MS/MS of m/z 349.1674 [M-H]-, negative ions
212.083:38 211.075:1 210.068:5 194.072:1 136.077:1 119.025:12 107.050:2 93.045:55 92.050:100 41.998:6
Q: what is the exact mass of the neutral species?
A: 350.1743
Q: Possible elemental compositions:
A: C20H22N4O2 (+1.1 ppm), C10H20F2N10O2 (+2.3 ppm), C20H30OS2 (+2.5 ppm), C10H23FN10OS (-4.1 ppm), C19H26O6 (+5.0 ppm); 25 CHNOPSFCl formulas within 5 ppm
Q: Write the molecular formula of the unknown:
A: C20H22N4O2
Q: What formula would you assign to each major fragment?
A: 212.083 C12H10N3O-, 119.025 C6H3N2O-, 93.045 C5H5N2-, 92.050 C6H6N-, 41.998 CNO-
Q: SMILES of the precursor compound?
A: O=C(Nc1cccnc1)c1ccc(NC(=O)C2CC23CCNCC3)cc1
Q: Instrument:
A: Orbitrap ID-X
Q: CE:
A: NCE 60%
